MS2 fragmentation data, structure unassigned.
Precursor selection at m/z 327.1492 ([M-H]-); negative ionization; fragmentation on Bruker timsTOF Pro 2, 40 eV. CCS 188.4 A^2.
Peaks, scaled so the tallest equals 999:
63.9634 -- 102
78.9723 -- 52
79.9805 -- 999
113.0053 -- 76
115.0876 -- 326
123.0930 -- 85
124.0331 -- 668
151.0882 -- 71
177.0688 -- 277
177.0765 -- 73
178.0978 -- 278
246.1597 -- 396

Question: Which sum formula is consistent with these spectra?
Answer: C14H24N4O3S
Question: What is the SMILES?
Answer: CC(C)Cc1cc(C(=O)N2CCCC(CS(N)(=O)=O)C2)[nH]n1
